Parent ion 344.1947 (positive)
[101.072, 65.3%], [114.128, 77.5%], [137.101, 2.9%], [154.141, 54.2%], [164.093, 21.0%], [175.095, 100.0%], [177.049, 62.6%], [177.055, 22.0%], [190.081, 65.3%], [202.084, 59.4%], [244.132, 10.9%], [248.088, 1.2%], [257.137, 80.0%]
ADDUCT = [M+H]+
FORMULA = C17H24F3N3O
FRAGMENTS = 244.132 C13H17F3N+; 202.084 C10H11F3N+; 164.093 C9H12N2O+; 114.128 C7H16N+; 101.072 C4H9N2O+
SMILES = CNCC(=O)NCC1CCCN(C)C1c1ccc(C(F)(F)F)cc1
INSTRUMENT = Bruker timsTOF Pro 2
COLLISION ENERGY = 40 eV
CCS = 199.6
